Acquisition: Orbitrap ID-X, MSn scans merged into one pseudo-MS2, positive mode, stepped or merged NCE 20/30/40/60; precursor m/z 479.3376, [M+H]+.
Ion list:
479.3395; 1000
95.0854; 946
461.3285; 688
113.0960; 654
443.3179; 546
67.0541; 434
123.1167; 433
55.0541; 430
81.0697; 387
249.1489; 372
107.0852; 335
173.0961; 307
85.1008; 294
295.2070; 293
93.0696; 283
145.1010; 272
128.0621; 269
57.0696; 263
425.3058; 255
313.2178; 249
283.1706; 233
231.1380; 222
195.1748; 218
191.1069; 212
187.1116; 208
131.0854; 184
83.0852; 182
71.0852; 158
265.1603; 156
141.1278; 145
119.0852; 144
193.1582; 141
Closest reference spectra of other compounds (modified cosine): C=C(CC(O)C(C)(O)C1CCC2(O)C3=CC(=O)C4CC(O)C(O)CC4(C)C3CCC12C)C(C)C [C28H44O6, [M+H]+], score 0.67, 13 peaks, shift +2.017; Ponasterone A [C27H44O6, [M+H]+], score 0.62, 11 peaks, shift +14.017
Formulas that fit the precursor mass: C21H46N6O4S (+0.4 ppm), C28H46O6 (+1.8 ppm), C22H39FN10O (+2.3 ppm), C24H45F3N4S (-2.9 ppm); 30 CHNOPSFCl formulas within 5 ppm
Elemental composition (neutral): C28H46O6
Main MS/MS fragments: 461.3285 C28H45O5+, 113.0960 C7H13O+, 95.0854 C7H11+
What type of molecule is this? Bile acids, alcohols and derivatives
Propose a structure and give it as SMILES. CC(C)C(C)CC(O)C(C)(O)C1CCC2(O)C3=CC(=O)C4CC(O)C(O)CC4(C)C3CCC12C
Which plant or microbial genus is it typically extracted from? Polyporus
